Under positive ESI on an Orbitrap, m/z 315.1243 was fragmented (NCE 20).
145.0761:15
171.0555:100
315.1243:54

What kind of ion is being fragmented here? [M+H]+
Which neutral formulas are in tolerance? C19H14N4O (+0.8 ppm), C15H19FO6 (+1.5 ppm), C10H20ClFN4O4 (+4.2 ppm); 26 CHNOPSFCl formulas within 5 ppm
What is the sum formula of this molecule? C19H14N4O
What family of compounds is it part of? Organoheterocyclic compounds > Quinolines and derivatives
Structure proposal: O=C(Nc1ccc2ncccc2c1)Nc1ccc2ncccc2c1
What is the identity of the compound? 1,3-Di-6-quinolylurea
